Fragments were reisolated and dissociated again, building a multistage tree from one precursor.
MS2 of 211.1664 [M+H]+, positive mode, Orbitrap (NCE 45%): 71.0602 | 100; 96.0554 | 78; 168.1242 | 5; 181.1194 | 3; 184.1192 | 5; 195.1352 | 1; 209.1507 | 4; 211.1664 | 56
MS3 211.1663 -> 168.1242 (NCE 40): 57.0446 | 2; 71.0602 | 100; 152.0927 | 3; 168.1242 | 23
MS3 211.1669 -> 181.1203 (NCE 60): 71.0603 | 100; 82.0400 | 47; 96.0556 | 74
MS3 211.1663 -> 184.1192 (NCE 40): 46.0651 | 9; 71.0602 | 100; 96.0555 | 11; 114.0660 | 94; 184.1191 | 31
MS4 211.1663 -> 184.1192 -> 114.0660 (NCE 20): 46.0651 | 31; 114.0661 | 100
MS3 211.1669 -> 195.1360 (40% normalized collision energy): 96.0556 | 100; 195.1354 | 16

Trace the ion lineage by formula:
C9H19N6+ -(C2H5N)-> C7H14N5+
C9H19N6+ -(C2H6)-> C7H13N6+
C9H19N6+ -(CH4)-> C8H15N6+
1. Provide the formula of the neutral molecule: C9H18N6
2. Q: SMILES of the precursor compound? CN(C)c1nc(N(C)C)nc(N(C)C)n1
3. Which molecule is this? altretamine
